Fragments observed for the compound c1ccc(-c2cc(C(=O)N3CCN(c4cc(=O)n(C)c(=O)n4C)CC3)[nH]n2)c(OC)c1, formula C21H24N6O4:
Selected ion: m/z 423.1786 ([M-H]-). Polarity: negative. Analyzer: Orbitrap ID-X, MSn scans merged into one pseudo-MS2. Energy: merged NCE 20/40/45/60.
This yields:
	97.041,38
	118.030,36
	154.062,60
	158.048,50
	173.072,33
	223.120,82
	242.093,100
	423.178,54
